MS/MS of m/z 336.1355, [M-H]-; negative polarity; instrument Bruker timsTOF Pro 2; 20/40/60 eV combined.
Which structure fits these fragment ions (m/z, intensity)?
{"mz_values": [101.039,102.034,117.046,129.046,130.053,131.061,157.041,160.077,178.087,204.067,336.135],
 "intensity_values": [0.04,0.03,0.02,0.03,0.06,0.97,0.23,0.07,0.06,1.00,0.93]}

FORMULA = C19H19N3O3
NAME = 3-{4-[2-(1H-indazol-3-yl)acetamido]phenyl}-2-methylpropanoic acid
SMILES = CC(Cc1ccc(NC(=O)Cc2n[nH]c3ccccc23)cc1)C(=O)O
